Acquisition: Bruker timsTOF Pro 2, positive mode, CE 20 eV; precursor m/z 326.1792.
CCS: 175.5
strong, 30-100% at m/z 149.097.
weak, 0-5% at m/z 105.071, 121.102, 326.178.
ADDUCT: [M+H]+
CANDIDATE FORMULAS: C12H22F3N5O2 (-2.0 ppm), C17H27NO3S (+2.3 ppm), C14H26ClF2N3O (-4.1 ppm); 25 CHNOPSFCl formulas within 10 ppm
FORMULA: C17H27NO3S
GROUPS: sulfone; secondary amine; benzene ring
SMILES: c1cc(CNC2CCCCC2S(C)(=O)=O)c(OCC)cc1C
